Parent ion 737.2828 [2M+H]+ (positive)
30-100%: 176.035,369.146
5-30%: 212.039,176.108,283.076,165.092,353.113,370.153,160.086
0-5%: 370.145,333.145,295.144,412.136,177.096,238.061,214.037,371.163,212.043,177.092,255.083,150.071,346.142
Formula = C20H20N2O5
Smiles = COc1cc2c(cc1OC)CN(C(=O)c1cccc3c1oc(=O)n3C)CC2
Instrument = Bruker timsTOF Pro 2
Collision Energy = 60 eV
Ccs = 256.6
